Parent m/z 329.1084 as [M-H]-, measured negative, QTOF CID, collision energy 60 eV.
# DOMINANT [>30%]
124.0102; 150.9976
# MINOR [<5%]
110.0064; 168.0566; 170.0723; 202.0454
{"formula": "C16H18N4O2S", "fragments": "202.0454 C10H8N3S-; 150.9976 C6H3N2OS-; 124.0102 C5H4N2S-; 110.0064 C5H4NS-", "smiles": "c1ccc(Sc2cc(NC(=O)CNC(=O)CCC)ccn2)nc1", "name": "N-({[2-(pyridin-2-ylsulfanyl)pyridin-4-yl]carbamoyl}methyl)butanamide"}
